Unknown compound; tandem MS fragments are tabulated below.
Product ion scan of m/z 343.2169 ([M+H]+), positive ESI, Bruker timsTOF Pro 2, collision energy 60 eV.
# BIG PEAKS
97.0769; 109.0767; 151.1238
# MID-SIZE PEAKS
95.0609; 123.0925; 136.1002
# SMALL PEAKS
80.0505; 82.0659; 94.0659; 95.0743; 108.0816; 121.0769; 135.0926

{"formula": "C16H30N4O2S", "smiles": "c1(CN2CCC(N(C)S(C)(=O)=O)CC2)cn(C)nc1C(C)(C)C", "name": "N-{1-[(3-tert-butyl-1-methyl-1H-pyrazol-4-yl)methyl]piperidin-4-yl}-N-methylmethanesulfonamide"}
